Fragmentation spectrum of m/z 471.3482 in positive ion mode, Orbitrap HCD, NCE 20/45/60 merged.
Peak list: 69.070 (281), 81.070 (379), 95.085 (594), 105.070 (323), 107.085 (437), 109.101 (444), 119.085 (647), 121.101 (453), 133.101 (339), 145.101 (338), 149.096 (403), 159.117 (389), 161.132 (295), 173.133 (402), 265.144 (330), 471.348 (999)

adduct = [M+H]+
formula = C30H46O4
precursor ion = C30H47O4+
class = Triterpenoids
np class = Terpenoids > Triterpenoids
smiles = OC1CCC2(C)C(CCC3(C)C2C(=O)C=C2C4C(C)C(C)CCC4(C)CCC23C)C1(C)C(=O)O
name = 11-Keto-beta-boswellic acid
